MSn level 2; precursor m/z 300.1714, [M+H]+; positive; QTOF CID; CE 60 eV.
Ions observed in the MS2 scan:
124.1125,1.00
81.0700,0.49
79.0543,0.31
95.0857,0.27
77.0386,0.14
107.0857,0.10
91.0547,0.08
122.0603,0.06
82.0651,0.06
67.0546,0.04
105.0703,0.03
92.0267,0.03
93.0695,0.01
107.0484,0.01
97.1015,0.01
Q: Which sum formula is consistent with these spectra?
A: C17H21N3O2
Q: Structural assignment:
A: COc1ccc(-c2noc(C3CC4(CCCC4)CN3)n2)cc1
